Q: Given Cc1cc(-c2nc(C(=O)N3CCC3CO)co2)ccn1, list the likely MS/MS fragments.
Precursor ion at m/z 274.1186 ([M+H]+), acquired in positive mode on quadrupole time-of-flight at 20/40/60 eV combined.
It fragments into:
above 30% of base peak: [274.1197 [C14H16N3O3+]]
5-30%: [93.0580 [C6H7N+],119.0608 [C7H7N2+],147.0558 [C8H7N2O+],160.0644 [C9H8N2O+],216.0778 [C11H10N3O2+]]
below 5%: [149.0715 [C8H9N2O+]]
Ion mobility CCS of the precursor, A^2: 169.5
